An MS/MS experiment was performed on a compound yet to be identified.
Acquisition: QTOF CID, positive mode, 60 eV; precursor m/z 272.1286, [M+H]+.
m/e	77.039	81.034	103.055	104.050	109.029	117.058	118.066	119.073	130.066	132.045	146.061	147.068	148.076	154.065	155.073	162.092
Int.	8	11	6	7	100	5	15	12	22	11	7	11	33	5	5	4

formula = C16H17NO3
smiles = COc1ccc2c(c1)CCCN2C(=O)c1occc1C
